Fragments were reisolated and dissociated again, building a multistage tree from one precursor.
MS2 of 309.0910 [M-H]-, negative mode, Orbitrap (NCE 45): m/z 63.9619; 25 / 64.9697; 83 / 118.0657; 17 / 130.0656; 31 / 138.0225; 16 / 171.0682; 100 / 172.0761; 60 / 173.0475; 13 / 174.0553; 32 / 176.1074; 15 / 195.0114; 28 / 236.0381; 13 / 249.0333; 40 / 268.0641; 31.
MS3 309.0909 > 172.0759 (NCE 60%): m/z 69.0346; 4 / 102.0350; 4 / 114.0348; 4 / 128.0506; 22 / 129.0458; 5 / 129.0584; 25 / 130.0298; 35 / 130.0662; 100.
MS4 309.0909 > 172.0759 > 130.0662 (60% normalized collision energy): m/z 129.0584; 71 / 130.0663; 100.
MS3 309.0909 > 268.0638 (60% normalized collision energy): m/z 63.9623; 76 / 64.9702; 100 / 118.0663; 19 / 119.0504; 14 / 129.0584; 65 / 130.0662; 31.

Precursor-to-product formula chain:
C14H17N2O4S- -(C3H7NO3S)-> C11H10NO- -(C2H2O)-> C9H8N-
C14H17N2O4S- -(C2H3N)-> C12H14NO4S-
FORMULA: C14H18N2O4S
SMILES: COCCNS(=O)(=O)c1ccc(-c2c(C)noc2C)cc1
NAME: 4-(3,5-DIMETHYL-1,2-OXAZOL-4-YL)-N-(2-METHOXYETHYL)BENZENE-1-SULFONAMIDE
